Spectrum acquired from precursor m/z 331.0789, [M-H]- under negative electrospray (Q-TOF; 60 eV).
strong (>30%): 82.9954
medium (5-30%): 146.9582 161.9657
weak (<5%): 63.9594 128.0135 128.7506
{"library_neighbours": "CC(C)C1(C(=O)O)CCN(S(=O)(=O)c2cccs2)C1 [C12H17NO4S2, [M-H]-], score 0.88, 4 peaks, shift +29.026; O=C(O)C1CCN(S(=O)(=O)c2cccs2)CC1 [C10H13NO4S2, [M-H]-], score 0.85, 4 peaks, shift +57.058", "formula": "C13H20N2O4S2", "fragments": "146.9582 C4H3O2S2-, 82.9954 C4H3S-", "smiles": "N1(S(=O)(=O)c2cccs2)CCCC(N(C)CC(=O)O)CC1", "name": "2-{methyl[1-(thiophene-2-sulfonyl)azepan-4-yl]amino}acetic acid"}
